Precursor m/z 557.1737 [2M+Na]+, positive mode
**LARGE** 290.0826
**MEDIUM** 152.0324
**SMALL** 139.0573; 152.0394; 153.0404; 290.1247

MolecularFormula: C13H17NO3S. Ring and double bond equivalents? 6. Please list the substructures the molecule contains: carboxylic acid; amide; thiophene. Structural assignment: Cc1cc(C(C)NC(=O)C2(C(=O)O)CC2)c(C)s1. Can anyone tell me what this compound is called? 1-{[1-(2,5-dimethylthiophen-3-yl)ethyl]carbamoyl}cyclopropane-1-carboxylic acid. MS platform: Bruker timsTOF Pro 2. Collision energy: 20 eV. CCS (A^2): 226.2.
